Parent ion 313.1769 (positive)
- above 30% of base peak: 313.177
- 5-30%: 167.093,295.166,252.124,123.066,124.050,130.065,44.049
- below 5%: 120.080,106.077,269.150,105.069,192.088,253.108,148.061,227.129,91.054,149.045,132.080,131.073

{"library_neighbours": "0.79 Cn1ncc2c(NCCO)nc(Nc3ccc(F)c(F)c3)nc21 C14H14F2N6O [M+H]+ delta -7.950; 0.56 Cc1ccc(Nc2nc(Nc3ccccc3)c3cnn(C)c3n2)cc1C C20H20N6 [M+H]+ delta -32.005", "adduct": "[M+H]+", "neutral_mass": "312.1699", "formula": "C16H20N6O", "precursor_ion": "C16H21N6O+", "neutral_losses": "H2O (water) to 295.166", "rdbe": "10", "smiles": "Cc1cc(C)cc(Nc2nc(NCCO)c3cnn(C)c3n2)c1", "instrument": "Orbitrap ID-X", "collision_energy": "merged NCE 20/45/60"}
